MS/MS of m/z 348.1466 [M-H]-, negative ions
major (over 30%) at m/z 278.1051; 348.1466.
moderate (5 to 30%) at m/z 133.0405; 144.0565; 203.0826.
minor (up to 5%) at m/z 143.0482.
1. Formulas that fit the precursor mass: C19H19N5O2 (0.0 ppm), C11H21ClFN9O (-0.8 ppm), C19H27NOS2 (+1.3 ppm), C13H24ClF4N3O (-1.5 ppm), C16H25F2NO3S (+4.5 ppm); 26 CHNOPSFCl formulas within 5 ppm
2. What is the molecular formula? C19H19N5O2
3. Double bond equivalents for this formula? 13
4. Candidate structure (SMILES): O=C(Nc1cccc(NC(=O)c2cccc(-c3ncn[nH]3)c2)c1)C(C)C
5. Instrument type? Orbitrap ID-X
6. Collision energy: merged NCE 20/45/60
